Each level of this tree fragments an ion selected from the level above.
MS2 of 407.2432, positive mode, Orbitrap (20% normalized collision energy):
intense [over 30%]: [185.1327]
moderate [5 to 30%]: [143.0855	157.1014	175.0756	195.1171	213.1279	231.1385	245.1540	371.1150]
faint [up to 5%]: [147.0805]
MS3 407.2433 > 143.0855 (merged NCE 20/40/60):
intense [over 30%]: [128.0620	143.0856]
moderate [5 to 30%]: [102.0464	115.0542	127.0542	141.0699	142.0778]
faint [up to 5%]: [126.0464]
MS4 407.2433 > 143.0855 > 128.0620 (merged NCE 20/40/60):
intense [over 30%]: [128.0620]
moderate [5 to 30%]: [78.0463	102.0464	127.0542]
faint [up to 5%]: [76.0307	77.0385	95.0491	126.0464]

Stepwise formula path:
C23H35O6+ -(C12H24O6)-> C11H11+ -(CH3)-> C10H8+
1. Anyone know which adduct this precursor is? [M+H]+
2. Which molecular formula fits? C23H34O6
3. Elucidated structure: C=C1C(=O)OC2CC(C)=C(C(C)CCCOC(C)=O)C(OC(=O)CC(C)CC)C12
